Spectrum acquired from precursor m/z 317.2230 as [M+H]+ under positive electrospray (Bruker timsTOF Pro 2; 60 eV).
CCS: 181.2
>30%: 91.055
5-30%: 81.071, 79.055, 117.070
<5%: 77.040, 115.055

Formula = C19H28N2O2
Smiles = O=C(NC1CCC(O)CC1)NC1CCC(Cc2ccccc2)C1
